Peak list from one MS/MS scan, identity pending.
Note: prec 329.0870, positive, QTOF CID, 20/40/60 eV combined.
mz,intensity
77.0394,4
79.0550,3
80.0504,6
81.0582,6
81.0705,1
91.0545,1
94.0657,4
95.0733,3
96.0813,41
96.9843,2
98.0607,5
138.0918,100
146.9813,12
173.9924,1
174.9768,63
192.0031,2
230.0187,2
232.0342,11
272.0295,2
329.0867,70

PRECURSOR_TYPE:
[M+H]+
Write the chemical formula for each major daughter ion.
174.9768 C7H2ClF2O+, 138.0918 C8H12NO+, 96.0813 C6H10N+
Best-fit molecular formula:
C15H15ClF2N2O2
Calculate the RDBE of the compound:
8
Proposed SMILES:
Clc1ccc(C(=O)NC(C)(C)c2c(C)noc2C)c(F)c1F
